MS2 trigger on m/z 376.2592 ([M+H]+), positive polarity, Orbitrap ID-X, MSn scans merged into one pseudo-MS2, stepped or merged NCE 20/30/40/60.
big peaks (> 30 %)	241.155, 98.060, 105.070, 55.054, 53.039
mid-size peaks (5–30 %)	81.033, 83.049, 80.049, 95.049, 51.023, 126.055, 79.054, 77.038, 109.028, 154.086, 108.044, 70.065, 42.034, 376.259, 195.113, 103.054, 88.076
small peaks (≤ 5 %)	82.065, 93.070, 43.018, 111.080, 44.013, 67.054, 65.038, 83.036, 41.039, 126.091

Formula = C21H33N3O3
Smiles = CCOC1CC(CNC(=O)N(C)Cc2cccc(C)c2)(N2CCOCC2)C1
